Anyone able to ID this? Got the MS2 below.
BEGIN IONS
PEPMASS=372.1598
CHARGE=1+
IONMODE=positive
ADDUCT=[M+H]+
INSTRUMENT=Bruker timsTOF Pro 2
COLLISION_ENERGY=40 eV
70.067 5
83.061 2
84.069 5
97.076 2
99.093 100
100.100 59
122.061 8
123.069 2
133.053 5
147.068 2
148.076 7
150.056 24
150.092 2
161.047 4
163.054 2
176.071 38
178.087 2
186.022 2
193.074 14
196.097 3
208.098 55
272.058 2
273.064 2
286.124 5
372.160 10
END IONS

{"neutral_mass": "371.1515", "precursor_ion": "C16H26N3O5S+", "fragments": "208.098 C11H14NO3+; 100.100 C5H12N2+; 99.093 C5H11N2+", "formula": "C16H25N3O5S", "rdbe": "6", "groups": "amide, methoxy, tertiary amine, sulfonamide, benzene ring, piperazine", "smiles": "COc1ccc(S(=O)(=O)N2CCN(C)CC2)cc1NC(=O)C(C)OC"}
